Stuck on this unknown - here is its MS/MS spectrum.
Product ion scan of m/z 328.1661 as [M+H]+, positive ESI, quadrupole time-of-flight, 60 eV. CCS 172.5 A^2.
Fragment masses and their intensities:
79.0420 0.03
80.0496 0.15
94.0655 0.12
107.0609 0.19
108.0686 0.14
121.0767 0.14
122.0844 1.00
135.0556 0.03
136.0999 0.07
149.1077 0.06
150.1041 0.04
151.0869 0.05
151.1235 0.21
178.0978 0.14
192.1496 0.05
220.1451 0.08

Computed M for [M+H]+: 328.1661 - 1.0073 = 327.1588
Accurate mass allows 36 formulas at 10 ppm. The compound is C18H21N3O3 (+1.6 ppm, 10 rings plus double bonds).
Reading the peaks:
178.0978 C9H12N3O+, loss of C9H10O2
122.0844 C7H10N2+, loss of C11H12NO3
121.0767 C7H9N2+, loss of C11H13NO3
107.0609 C6H7N2+, loss of C12H15NO3
80.0496 C5H6N+, loss of C13H16N2O3
Bond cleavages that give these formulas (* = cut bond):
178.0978 *N(C)C(=O)c1ccnc(N(C)C)c1
122.0844 *c1ccnc(N(C)C)c1
121.0767 *c1ccnc(N(C)C)c1
80.0496 *c1ccnc(*)c1
The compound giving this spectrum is N-[(2,3-dihydro-1,4-benzodioxin-2-yl)methyl]-2-(dimethylamino)-N-methylpyridine-4-carboxamide, C18H21N3O3, SMILES CN(CC1COc2ccccc2O1)C(=O)c1ccnc(N(C)C)c1.
The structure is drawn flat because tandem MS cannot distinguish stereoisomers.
